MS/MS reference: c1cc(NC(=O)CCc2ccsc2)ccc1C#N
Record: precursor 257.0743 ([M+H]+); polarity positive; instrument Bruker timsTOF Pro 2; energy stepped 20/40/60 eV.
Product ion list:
89.038;6, 97.011;100 [C5H5S+], 111.025;25 [C6H7S+], 113.025;9 [C8H3N+],
119.059;9 [C7H7N2+], 139.023;5
Ion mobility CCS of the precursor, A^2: 162.5
